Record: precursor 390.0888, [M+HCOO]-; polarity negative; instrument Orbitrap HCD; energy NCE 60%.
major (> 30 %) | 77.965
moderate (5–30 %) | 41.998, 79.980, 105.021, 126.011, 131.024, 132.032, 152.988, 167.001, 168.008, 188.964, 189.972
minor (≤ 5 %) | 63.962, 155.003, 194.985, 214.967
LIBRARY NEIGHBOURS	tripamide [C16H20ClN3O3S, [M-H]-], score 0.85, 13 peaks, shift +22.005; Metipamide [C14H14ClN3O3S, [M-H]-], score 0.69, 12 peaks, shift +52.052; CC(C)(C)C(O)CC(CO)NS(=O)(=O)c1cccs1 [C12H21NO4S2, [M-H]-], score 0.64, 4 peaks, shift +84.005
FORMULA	C14H20ClN3O3S
FRAGMENTS	131.024 C7H3N2O-, 77.965 NO2S-, 41.998 CNO-
DIAGNOSTIC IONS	41.998 = cyanate
GROUPS	amide, sulfonamide, benzene ring, piperidine, aryl chloride
SMILES	c1(C(=O)NN2C(C)CCCC2C)ccc(Cl)c(S(N)(=O)=O)c1
NAME	clopamide
